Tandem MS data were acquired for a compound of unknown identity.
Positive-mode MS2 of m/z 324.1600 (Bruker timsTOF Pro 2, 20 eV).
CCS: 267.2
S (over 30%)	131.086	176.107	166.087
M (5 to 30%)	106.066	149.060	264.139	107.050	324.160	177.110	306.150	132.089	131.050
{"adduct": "[M+H]+", "formula": "C20H21NO3", "smiles": "O=C(O)CC(NC(=O)C1CCCc2ccccc21)c1ccccc1"}
